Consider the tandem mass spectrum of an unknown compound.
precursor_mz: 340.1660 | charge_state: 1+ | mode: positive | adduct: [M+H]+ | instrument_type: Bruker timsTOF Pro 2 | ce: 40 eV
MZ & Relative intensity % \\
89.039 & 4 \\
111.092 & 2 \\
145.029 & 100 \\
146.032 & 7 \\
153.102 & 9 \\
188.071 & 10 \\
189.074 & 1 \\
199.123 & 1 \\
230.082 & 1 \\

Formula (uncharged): C19H21N3O3
Give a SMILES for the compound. c1(C2COCCN2C(=O)c2cc3ccccc3o2)c(C)nn(C)c1C
